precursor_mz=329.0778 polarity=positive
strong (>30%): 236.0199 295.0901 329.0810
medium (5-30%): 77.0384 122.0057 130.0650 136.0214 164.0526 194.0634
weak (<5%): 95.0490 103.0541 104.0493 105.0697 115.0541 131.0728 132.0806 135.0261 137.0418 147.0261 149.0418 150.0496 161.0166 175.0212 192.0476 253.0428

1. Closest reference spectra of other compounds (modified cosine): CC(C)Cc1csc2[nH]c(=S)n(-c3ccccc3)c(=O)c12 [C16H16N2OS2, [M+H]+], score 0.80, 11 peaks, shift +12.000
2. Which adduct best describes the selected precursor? [M+H]+
3. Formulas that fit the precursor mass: C17H16N2OS2 (+0.4 ppm), C22H10F2O (+1.7 ppm), C13H19ClF2O3S (-1.9 ppm), C9H17F4O6P (+1.9 ppm), C15H18FO3PS (+2.1 ppm); 43 CHNOPSFCl formulas within 5 ppm
4. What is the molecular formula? C17H16N2OS2
5. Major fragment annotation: 295.0901 C17H15N2OS+, 236.0199 C11H10NOS2+, 77.0384 C6H5+
6. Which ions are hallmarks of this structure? 77.0384 = phenyl
7. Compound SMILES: CC1CCc2sc3nc(S)n(-c4ccccc4)c(=O)c3c2C1
8. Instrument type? Orbitrap ID-X, MSn scans merged into one pseudo-MS2
9. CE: NCE 20/40/45/60 merged
